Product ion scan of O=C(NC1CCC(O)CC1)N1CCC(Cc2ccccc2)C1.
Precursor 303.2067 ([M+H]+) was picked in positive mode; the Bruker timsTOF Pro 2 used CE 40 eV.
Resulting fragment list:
81.0700; 20 [C6H9+]
91.0546; 88 [C7H7+]
117.0705; 70 [C9H9+]
143.0861; 26 [C11H11+]
145.1019; 100 [C11H13+]
162.1285; 93 [C11H16N+]
188.1072; 13 [C12H14NO+]
205.1343; 17 [C12H17N2O+]
